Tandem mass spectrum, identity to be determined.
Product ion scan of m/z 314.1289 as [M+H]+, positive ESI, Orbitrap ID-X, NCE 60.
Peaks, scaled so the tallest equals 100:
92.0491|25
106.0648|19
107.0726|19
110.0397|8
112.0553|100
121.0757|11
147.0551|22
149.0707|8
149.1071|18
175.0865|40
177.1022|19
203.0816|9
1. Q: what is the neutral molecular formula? C17H16FN3O2
2. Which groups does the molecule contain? lactam; urea; benzene ring; aryl fluoride
3. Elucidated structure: CCN1C(=O)Cc2cc(NC(=O)Nc3ccc(F)cc3)ccc21
